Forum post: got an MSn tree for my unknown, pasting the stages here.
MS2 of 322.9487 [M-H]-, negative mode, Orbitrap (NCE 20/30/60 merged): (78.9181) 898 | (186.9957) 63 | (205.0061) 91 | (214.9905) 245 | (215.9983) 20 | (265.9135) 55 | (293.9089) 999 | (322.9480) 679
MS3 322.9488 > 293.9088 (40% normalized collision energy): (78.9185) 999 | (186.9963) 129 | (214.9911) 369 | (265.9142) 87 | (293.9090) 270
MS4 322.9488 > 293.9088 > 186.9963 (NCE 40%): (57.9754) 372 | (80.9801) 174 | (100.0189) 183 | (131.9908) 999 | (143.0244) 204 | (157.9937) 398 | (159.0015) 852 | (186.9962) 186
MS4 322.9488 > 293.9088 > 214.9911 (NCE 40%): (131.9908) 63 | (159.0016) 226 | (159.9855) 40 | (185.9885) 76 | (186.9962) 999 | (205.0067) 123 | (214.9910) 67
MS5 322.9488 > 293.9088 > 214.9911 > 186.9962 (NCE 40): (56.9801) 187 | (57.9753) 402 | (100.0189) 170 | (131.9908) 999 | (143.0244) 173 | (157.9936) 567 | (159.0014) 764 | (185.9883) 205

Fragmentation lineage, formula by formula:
C12H8BrN2O2S- -(C2H5)-> C10H3BrN2O2S- -(CBrO)-> C9H3N2OS-
C12H8BrN2O2S- -(C2H5)-> C10H3BrN2O2S- -(Br)-> C10H3N2O2S- -(CO)-> C9H3N2OS-
Q: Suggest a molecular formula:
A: C12H9BrN2O2S
Q: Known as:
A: 7-bromo-8-ethoxy[1]benzothieno[2,3-d]pyrimidin-4(3H)-one
Q: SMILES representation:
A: CCOc1c(Br)ccc2c1sc1nc[nH]c(=O)c12
